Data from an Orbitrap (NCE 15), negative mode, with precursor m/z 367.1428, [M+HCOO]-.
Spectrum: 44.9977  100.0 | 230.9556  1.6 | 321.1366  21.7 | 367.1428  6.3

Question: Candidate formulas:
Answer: C16H23N2O3P (-0.1 ppm), C17H23ClN2O2 (-0.6 ppm), C11H23F4N2O2P (+3.9 ppm); 18 CHNOPSFCl formulas within 5 ppm
Question: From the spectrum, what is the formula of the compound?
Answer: C17H23ClN2O2
Question: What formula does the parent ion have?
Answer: C18H24ClN2O4-
Question: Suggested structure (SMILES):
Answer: CCC(NC(=O)N1C2CCC1C(CO)C2)c1ccc(Cl)cc1
